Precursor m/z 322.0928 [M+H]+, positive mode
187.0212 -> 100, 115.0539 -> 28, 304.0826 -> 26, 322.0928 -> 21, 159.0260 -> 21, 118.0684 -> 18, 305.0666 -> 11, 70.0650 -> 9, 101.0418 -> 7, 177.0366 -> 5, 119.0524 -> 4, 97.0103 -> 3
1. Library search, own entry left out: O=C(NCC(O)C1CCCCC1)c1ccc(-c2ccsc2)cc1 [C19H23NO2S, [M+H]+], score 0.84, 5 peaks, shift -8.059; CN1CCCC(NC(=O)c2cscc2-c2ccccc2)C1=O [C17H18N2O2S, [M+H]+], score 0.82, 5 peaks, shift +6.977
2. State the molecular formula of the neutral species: C16H19NO2S2
3. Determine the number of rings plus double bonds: 8
4. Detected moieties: amide; alcohol; thioether; benzene ring; thiophene
5. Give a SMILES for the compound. c1cc(-c2ccc(C(=O)NCC(O)CCSC)cc2)cs1
6. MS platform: Orbitrap ID-X
7. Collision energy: NCE 15/20/30/60 merged
